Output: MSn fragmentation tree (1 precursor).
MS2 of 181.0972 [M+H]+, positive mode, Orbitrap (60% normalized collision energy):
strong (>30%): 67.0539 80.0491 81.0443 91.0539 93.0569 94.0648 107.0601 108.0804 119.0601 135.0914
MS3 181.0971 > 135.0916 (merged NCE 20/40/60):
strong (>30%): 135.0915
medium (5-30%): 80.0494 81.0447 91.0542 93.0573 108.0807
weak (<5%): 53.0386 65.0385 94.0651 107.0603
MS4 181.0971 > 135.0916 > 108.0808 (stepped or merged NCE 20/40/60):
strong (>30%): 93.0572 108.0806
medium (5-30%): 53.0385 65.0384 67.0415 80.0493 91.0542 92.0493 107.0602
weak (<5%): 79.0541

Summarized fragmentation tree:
C9H13N2O2+ -(CH2O2)-> C8H11N2+ -(CHN)-> C7H10N+
Which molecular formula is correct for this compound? C9H12N2O2
Molecular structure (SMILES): O=C(O)c1n[nH]c2c1CCCCC2
